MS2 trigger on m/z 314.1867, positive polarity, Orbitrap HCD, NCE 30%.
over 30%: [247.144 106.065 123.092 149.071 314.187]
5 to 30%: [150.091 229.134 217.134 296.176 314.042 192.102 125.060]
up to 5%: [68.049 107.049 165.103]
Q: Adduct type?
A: [M+H]+
Q: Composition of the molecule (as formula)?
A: C18H23N3O2
Q: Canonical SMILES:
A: O=C(CC1(n2cccc2)CCOCC1)NCCc1ccccn1
Q: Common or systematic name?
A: EiM08-39196
